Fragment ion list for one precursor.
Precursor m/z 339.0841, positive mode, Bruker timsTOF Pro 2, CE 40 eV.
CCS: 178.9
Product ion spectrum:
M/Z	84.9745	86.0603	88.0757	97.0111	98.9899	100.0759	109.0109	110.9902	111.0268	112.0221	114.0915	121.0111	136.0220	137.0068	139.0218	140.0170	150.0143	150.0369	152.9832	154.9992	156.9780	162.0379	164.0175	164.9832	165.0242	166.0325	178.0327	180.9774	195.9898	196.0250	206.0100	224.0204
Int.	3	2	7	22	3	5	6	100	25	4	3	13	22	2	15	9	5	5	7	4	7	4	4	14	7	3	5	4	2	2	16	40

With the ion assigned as [M+H]+, the free molecule has mass 339.0841 - 1.0073 = 338.0768.
How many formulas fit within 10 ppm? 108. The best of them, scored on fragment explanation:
C10H13F3N6O2S -1.3 ppm, 72%
C15H18N2O3S2 +2.8 ppm, 91%
C11H17F2N4O2PS -2.9 ppm, 84%
C12H17ClF2N4OS -3.4 ppm, 72%
C15H18N2O3S2 (+2.8 ppm, RDBE 8) gives the best fit to the product ions.
Candidate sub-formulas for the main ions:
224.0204 C10H10NOS2+, loss of C5H9NO2
206.0100 C10H8NS2+, loss of C5H11NO3
140.0170 C6H6NOS+, loss of C9H13NO2S
139.0218 C7H7OS+, loss of C8H12N2O2S
136.0220 C7H6NS+, loss of C8H13NO3S
110.9902 C5H3OS+, loss of C10H16N2O2S
88.0757 C4H10NO+, loss of C11H9NO2S2
Fragment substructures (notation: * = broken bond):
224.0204 *C(C)SCc1cc(-c2cccs2)on1
140.0170 *c1cc(CSC(*)C)no1
88.0757 *N1CCOCC1
All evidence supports C15H18N2O3S2 with the connectivity CC(SCc1cc(-c2cccs2)on1)C(=O)N1CCOCC1.
